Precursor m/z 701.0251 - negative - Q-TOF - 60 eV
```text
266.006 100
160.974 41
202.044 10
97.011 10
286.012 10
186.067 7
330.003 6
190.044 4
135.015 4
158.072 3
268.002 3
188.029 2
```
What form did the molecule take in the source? [2M-H]-
Neutral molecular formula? C11H11F2N3O4S2
Major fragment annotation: 286.012 C10H9FN3O2S2-; 266.006 C10H8N3O2S2-; 160.974 C5H5O2S2-
Top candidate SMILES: Cc1[nH]nc(C(F)F)c1NS(=O)(=O)c1cc(C(=O)O)sc1C
